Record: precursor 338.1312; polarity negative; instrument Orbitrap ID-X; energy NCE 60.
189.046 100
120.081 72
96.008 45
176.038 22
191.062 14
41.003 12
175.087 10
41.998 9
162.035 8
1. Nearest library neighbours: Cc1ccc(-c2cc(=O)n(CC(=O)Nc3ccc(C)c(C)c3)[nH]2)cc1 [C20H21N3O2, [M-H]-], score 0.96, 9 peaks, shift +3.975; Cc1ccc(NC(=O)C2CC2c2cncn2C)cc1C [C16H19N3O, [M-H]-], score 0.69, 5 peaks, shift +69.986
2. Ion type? [M-H]-
3. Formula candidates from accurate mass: C10H20F2N7O2P (+0.2 ppm), C19H18FN3O2 (+0.5 ppm), C13H23ClF5NO (-1.1 ppm), C12H18FN9S (-1.5 ppm), C22H17N3O (+3.9 ppm); 27 CHNOPSFCl formulas within 5 ppm
4. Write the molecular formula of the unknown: C19H18FN3O2
5. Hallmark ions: 41.998 = cyanate
6. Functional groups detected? amide; benzene ring; pyrazole; aryl fluoride
7. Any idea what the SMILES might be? Cc1ccc(C)c(NC(=O)Cn2[nH]c(-c3ccc(F)cc3)cc2=O)c1
8. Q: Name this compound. N-(2,5-DIMETHYLPHENYL)-2-[3-(4-FLUOROPHENYL)-5-OXO-2,5-DIHYDRO-1H-PYRAZOL-1-YL]ACETAMIDE
